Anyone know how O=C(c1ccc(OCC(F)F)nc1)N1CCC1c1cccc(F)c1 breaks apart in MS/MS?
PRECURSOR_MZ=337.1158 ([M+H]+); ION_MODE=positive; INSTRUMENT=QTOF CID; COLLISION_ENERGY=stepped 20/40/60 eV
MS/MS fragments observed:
MZ = [78.0343, 90.0344, 106.0295, 122.0246, 133.0405, 151.0511, 158.0419, 159.0490, 186.0369, 188.0523, 215.0635, 337.1166]
int = [8, 6, 6, 11, 16, 13, 8, 6, 34, 5, 100, 51]
ion = ["C5H4N+", "C6H4N+", "", "C6H4NO2+", "", "C7H7N2O2+", "", "C7H7F2NO+", "C8H6F2NO2+", "C8H8F2NO2+", "C9H9F2N2O2+", "C17H16F3N2O2+"]
CCS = 174.5
